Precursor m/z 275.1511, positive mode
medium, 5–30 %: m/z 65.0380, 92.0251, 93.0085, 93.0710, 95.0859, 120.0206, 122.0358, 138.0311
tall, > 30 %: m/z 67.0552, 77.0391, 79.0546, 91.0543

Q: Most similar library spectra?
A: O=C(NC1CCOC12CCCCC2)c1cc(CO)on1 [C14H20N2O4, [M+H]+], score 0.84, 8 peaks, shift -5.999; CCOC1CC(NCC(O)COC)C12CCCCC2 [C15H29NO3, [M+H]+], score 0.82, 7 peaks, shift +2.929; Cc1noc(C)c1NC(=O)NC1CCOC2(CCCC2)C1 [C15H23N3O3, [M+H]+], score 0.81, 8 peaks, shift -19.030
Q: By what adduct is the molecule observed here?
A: [M+H]+
Q: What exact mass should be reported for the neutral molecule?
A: 274.1430
Q: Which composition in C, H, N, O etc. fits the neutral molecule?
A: C14H18N4O2
Q: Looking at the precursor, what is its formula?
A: C14H19N4O2+
Q: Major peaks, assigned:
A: 95.0859 C7H11+, 93.0085 C4HN2O+, 67.0552 C5H7+
Q: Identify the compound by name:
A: 5-[5-(3-cyclopentylpropyl)-1,2,4-oxadiazol-3-yl]-1,2-dihydropyrazin-2-one
Q: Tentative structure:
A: C1CCCC1CCCc1nc(-c2c[nH]c(=O)cn2)no1
Q: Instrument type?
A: Bruker timsTOF Pro 2
Q: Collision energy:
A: 60 eV
Q: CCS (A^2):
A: 172.0
